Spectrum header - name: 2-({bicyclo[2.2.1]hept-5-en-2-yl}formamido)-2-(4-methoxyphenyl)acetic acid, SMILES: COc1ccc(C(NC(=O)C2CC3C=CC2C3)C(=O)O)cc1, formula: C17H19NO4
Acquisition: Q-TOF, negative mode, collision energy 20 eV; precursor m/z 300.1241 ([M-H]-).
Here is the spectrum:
256.136 100 C16H18NO2-
239.109 10 C16H15O2-
209.094 8
241.111 5 C15H15NO2-
CCS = 179.8
